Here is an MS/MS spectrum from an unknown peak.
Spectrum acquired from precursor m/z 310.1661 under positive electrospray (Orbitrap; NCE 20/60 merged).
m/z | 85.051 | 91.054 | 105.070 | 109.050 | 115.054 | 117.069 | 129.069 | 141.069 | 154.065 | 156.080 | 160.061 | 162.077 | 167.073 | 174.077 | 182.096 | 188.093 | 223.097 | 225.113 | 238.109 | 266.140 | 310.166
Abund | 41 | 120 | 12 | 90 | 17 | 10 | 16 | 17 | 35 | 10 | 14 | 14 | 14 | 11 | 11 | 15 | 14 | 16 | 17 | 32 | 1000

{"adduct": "[M+H]+", "formula": "C17H19N5O", "smiles": "Cc1nc2ncnn2c(N2CCOCC2)c1Cc1ccccc1", "name": "6-benzyl-5-methyl-7-(4-morpholinyl)[1,2,4]triazolo[1,5-a]pyrimidine"}
